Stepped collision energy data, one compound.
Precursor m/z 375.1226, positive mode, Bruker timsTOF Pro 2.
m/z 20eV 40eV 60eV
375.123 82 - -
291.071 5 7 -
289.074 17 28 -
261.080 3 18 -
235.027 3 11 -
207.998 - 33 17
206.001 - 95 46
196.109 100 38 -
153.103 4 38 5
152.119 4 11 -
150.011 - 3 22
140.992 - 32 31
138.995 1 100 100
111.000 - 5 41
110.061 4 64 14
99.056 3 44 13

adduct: [M+H]+
fragments: 289.074 C15H14ClN2O2+; 261.080 C14H14ClN2O+; 235.027 C11H8ClN2O2+; 206.001 C10H5ClNO2+; 196.109 C9H14N3O2+; 153.103 C8H13N2O+; 152.119 C8H14N3+; 150.011 C8H5ClN+
formula: C18H19ClN4O3
name: 1-{1-[5-(3-chlorophenyl)-1,2-oxazole-3-carbonyl]piperidin-3-yl}imidazolidin-2-one
smiles: O=C(c1cc(-c2cccc(Cl)c2)on1)N1CCCC(N2CCNC2=O)C1
